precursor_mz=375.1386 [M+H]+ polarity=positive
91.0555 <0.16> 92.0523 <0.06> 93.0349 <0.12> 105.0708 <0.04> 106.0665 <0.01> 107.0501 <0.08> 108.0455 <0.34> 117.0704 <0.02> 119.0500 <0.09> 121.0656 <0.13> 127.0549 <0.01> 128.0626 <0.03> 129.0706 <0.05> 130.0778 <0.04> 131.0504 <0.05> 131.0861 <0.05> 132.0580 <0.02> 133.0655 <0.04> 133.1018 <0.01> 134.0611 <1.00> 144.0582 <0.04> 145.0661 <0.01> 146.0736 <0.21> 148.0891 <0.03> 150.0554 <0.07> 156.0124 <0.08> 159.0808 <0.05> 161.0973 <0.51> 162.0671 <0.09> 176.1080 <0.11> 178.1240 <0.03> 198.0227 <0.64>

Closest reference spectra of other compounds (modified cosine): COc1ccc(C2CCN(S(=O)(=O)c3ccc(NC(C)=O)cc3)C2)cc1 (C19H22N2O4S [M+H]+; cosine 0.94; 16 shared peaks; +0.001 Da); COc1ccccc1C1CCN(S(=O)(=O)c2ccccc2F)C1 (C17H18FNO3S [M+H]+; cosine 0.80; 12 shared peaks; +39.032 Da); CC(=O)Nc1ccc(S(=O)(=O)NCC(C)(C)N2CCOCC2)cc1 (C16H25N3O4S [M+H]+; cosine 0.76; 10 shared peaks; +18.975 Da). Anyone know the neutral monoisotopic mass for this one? 374.1300. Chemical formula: C19H22N2O4S. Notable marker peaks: 91.0555 = benzyl/tropylium. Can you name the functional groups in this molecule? amide; methoxy; sulfonamide; benzene ring; pyrrolidine. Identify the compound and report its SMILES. c1(NC(C)=O)ccc(S(=O)(=O)N2CCC(c3ccccc3OC)C2)cc1. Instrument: Bruker timsTOF Pro 2. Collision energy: 40 eV. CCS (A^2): 186.3.
